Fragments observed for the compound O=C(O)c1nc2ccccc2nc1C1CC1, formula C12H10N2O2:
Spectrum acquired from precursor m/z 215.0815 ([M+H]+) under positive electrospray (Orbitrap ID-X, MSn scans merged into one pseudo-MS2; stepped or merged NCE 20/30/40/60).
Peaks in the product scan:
mz,intensity,formula
77.0385,3,C6H5+
95.0491,3,
103.0416,3,
115.0541,7,
130.0399,2,
140.0494,3,C10H6N+
156.0680,11,C10H8N2+
168.0682,22,C11H8N2+
169.0759,100,C11H9N2+
170.0838,6,C11H10N2+
171.0916,19,C11H11N2+
215.0814,4,C12H11N2O2+
